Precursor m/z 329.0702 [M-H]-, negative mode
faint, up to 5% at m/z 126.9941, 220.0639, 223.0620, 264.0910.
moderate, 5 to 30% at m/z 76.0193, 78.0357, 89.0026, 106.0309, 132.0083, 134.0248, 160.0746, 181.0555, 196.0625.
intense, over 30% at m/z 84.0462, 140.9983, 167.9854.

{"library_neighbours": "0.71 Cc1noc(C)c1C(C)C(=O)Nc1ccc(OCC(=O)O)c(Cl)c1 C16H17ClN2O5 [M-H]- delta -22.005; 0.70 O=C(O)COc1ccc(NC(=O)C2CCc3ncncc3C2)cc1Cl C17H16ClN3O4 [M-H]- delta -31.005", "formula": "C17H15ClN2O3", "fragments": "167.9854 C7H3ClNO2-, 140.9983 C9HO2-, 134.0248 C7H4NO2-, 132.0083 C7H2NO2-, 106.0309 C6H4NO-, 89.0026 C6HO-, 84.0462 C4H6NO-, 78.0357 C5H4N-", "name": "N-(3-chloro-4-hydroxyphenyl)-3-(2-oxopyrrolidin-1-yl)benzamide", "smiles": "c1(NC(=O)c2cccc(N3CCCC3=O)c2)ccc(O)c(Cl)c1", "instrument": "Bruker timsTOF Pro 2", "collision_energy": "60 eV", "ccs": "171.8"}
